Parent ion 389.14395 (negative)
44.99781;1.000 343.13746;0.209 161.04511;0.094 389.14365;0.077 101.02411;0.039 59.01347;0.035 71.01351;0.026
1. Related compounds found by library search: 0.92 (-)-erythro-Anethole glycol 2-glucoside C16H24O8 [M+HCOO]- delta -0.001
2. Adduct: [M+HCOO]-
3. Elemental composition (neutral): C16H24O8
4. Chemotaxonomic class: Organooxygen compounds / Carbohydrates and carbohydrate conjugates
5. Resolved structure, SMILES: COc1ccc(C(OC2OC(CO)C(O)C(O)C2O)C(C)O)cc1
6. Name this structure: 2-[2-hydroxy-1-(4-methoxyphenyl)propoxy]-6-(hydroxymethyl)oxane-3,4,5-triol
7. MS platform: Orbitrap ID-X
8. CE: stepped or merged NCE 15/20/60
